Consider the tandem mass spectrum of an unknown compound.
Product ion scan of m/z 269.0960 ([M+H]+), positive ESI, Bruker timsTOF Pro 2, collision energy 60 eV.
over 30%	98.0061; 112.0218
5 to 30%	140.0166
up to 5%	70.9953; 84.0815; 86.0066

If [M+H]+ is correct, the neutral compound is 269.0960 - 1.0073 = 268.0887 Da.
Elemental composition C12H16N2O3S (+2.1 ppm, RDBE 6), picked from 28 formulas within 10 ppm.
Fragment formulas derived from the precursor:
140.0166 C6H6NOS+, loss of C6H11NO2
112.0218 C5H6NS+, loss of C7H11NO3
98.0061 C4H4NS+, loss of C8H13NO3
86.0066 C3H4NS+, loss of C9H13NO3
84.0815 C5H10N+, loss of C7H7NO3S; tetrahydropyridinium (piperidine type)
Pieces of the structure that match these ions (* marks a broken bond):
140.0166 *C(=O)CCc1nccs1
112.0218 *CCc1nccs1
98.0061 *Cc1nccs1
86.0066 *c1nccs1
Hit: 1-[3-(1,3-thiazol-2-yl)propanoyl]piperidine-3-carboxylic acid, C12H16N2O3S, C1CCN(C(=O)CCc2nccs2)CC1C(=O)O
